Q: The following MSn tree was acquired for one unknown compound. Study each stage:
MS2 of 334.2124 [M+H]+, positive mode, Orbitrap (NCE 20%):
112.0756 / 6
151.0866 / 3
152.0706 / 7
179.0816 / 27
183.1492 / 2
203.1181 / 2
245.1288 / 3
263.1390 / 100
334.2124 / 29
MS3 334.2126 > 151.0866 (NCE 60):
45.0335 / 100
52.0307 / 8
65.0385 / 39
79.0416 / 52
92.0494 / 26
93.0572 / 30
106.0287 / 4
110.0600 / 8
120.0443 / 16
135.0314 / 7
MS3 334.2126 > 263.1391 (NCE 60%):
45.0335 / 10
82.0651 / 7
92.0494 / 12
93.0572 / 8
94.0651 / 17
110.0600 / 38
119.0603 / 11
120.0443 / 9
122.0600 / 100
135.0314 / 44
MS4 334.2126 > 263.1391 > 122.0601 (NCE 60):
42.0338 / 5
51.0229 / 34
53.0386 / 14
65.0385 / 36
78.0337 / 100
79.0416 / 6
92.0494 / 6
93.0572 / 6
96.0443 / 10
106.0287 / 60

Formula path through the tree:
C18H28N3O3+ -(C10H17NO2)-> C8H11N2O+
C18H28N3O3+ -(C4H9N)-> C14H19N2O3+ -(C7H11NO2)-> C7H8NO+
formula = C18H27N3O3
smiles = COC(=O)C(c1cccnc1)N1CCC(CO)(NCC2CC2)CC1
